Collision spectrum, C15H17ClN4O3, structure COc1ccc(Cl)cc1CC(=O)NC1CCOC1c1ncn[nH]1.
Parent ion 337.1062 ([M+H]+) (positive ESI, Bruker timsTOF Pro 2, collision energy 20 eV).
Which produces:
125.0826   3;
137.0828   9;
138.0668   4;
155.0265   12;
155.0934   100;
319.0962   5;
337.1066   51
